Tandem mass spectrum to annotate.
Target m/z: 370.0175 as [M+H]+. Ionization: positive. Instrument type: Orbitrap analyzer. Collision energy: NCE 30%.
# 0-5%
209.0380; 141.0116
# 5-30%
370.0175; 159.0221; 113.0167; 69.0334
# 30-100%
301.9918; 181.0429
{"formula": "C15H13Cl2N3O2S", "smiles": "Clc1ccc(NC(=O)Cc2csc(NC(=O)C3CC3)n2)cc1Cl"}
